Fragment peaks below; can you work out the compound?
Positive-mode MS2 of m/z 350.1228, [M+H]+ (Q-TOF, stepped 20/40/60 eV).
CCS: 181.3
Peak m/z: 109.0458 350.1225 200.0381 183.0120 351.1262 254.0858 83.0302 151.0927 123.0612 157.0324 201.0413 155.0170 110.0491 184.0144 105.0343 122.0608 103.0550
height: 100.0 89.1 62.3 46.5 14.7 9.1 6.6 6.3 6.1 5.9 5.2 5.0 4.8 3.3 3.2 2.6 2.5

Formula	C18H20FNO3S
Groups	amide, sulfone, benzene ring, aryl fluoride
Smiles	S(C)(=O)(=O)c1cccc(C(=O)NCC(C)(C)c2ccccc2F)c1
